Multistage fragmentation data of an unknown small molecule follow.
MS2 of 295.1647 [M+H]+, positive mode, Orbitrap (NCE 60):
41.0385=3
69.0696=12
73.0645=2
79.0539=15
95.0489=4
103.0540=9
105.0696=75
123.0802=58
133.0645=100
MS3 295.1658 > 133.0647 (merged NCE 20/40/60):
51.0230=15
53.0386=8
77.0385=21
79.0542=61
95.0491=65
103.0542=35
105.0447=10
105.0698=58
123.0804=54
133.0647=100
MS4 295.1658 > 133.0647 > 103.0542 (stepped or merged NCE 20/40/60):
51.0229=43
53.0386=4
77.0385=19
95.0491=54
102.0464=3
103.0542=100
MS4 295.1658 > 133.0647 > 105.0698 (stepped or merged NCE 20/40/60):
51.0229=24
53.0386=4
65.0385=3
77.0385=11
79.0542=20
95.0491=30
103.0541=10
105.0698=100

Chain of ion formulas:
C15H23N2O4+ -(C6H14N2O3)-> C9H9O+ -(CH2O)-> C8H7+
C15H23N2O4+ -(C6H14N2O3)-> C9H9O+ -(CO)-> C8H9+
FORMULA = C15H22N2O4
CLASS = Benzene and substituted derivatives / Benzoic acids and derivatives
SMILES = Cc1cc(C)cc(C(=O)NOCCCCCC(=O)NO)c1
